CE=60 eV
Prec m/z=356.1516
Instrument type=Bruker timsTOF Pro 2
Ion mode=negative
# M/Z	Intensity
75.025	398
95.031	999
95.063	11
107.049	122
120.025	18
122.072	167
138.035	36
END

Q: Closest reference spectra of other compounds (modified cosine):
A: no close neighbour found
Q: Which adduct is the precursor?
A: [M-H]-
Q: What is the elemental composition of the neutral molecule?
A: C18H20FN5O2
Q: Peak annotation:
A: 122.072 C6H8N3-, 107.049 C7H7O-, 95.031 C6H4F-
Q: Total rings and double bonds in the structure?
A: 11
Q: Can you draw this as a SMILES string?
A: N1(C(=O)c2cccc(F)c2)CCN(C(=O)Nc2cnc(CC)nc2)CC1
Q: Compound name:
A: N-(2-ethylpyrimidin-5-yl)-4-(3-fluorobenzoyl)piperazine-1-carboxamide
